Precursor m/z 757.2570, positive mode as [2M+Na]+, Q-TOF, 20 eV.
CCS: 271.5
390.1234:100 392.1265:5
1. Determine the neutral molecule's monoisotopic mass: 367.1332
2. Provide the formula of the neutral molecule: C20H18FN3O3
